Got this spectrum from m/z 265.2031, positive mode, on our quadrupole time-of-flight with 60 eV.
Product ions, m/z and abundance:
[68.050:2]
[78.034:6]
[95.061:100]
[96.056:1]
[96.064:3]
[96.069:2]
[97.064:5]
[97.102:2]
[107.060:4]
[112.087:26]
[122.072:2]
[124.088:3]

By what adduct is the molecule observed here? [M+H]+. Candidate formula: C14H24N4O. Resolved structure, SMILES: CC1(C)CCCC1NCC(=O)Nc1c(C)n[nH]c1C.
